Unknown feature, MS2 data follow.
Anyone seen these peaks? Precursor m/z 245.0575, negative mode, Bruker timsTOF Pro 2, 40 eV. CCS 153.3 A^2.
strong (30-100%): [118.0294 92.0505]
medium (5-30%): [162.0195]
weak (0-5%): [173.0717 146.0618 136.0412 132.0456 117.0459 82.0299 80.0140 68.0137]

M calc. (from [M-H]-): 245.0575 + 1.0073 = 246.0648 Da
10 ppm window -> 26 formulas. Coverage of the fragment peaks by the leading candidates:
C5H16ClN4O3P -0.3 ppm, 96%
C9H11FN2O5 -1.7 ppm, 95%
C12H10N2O4 +2.9 ppm, 100%
C10H12F2N2OS +3.8 ppm, 98%
C7H11ClN6O2 +6.4 ppm, 98%
Result: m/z 173.0717 explained (C10H9N2O-, C12H10N2O4); not explained (C7H11ClN6O2).
Given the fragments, C12H10N2O4 is the most plausible formula (+2.9 ppm; RDBE 9).
Assign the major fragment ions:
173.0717 C10H9N2O-, loss of C2O3
162.0195 C8H4NO3-, loss of C4H5NO
136.0412 C7H6NO2-, loss of C5H3NO2
118.0294 C7H4NO-, loss of C5H5NO3
92.0505 C6H6N-, loss of C6H3NO4
68.0137 C3H2NO-, loss of C9H7NO3
Annotation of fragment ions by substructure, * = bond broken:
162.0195 *C(=O)Nc1ccc(C(=O)O)cc1
136.0412 *Nc1ccc(C(=O)O)cc1
92.0505 *Nc1ccc(*)cc1
68.0137 *c1ccon1
Taken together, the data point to C(=O)(Cc1ccon1)Nc1ccc(C(=O)O)cc1 (C12H10N2O4).
